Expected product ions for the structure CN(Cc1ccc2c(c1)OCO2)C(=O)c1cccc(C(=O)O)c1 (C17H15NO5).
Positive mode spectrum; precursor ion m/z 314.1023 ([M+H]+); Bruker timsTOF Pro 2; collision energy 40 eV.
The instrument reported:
<pre>
135.045 100 "C8H7O2+"
149.024 7 "C8H5O3+"
77.039 5 "C6H5+"
79.055 4 "C6H7+"
105.034 3 "C7H5O+"
</pre>
Collision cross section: 174.5
